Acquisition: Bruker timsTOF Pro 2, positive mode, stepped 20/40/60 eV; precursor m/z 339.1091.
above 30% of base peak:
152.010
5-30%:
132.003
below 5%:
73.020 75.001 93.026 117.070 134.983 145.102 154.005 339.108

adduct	[M+H]+
fragments	154.005 C5H4N3OS+, 152.010 C3H4F2N3S+
formula	C15H16F2N4OS
smiles	O=C(NCC1CCCc2ccccc21)Nc1nnc(C(F)F)s1
